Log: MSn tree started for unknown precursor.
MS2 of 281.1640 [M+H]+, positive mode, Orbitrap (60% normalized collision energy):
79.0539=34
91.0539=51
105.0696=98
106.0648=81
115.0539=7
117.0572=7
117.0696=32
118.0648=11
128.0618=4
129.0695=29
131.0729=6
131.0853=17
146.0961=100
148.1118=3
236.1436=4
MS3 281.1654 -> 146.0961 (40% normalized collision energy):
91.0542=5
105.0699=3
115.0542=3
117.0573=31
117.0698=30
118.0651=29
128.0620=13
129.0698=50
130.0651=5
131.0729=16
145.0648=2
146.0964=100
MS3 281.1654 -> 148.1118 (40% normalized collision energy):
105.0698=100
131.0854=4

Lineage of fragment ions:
C18H21N2O+ -(C8H9NO)-> C10H12N+
C18H21N2O+ -(C8H7NO)-> C10H14N+
1. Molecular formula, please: C18H20N2O
2. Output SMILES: NC(C(=O)N1CCCc2ccccc2C1)c1ccccc1
